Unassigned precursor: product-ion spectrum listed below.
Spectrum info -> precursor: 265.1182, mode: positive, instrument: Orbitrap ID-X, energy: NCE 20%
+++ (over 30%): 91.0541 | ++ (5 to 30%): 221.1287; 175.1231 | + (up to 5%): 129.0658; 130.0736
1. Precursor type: [M+H]+
2. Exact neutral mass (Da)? 264.1110
3. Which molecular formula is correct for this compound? C13H16N2O4
4. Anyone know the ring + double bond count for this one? 7
5. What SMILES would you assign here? O=C(O)C1CCCN(C(=O)OCc2ccccc2)N1
